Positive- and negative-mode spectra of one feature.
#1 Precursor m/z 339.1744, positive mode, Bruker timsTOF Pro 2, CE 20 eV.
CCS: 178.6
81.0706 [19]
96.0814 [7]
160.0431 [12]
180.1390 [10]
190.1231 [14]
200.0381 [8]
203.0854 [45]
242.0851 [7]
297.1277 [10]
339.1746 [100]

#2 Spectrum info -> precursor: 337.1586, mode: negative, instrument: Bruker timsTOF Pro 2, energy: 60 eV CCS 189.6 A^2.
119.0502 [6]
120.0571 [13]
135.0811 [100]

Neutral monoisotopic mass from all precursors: 338.1671 from 339.1744 as [M+H]+; 338.1659 from 337.1586 as [M-H]-.
- Suggest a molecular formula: C17H26N2O3S
- Main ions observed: from the [M+H]+ precursor, 297.1277 C14H21N2O3S+, 200.0381 C8H10NO3S+, 180.1390 C11H18NO+, 160.0431 C6H10NO2S+, 81.0706 C6H9+
- Molecular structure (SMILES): C12CCC(C1)CN2S(=O)(=O)NCCOc1ccc(C(C)C)cc1
- Structure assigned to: N-{2-[4-(propan-2-yl)phenoxy]ethyl}-2-azabicyclo[2.2.1]heptane-2-sulfonamide
